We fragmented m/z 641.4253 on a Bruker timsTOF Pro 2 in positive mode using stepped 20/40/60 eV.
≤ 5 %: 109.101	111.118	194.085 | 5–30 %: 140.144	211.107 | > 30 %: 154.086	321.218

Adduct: [2M+H]+
Neutral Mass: 320.2100
Formula: C18H28N2O3
Precursor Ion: C36H57N4O6+
Fragments: 321.218 C18H29N2O3+; 211.107 C10H15N2O3+; 154.086 C8H12NO2+; 140.144 C9H18N+
Smiles: C1C(NCC(=O)Nc2cc(OC)cc(OC)c2)CCC(C)C1C
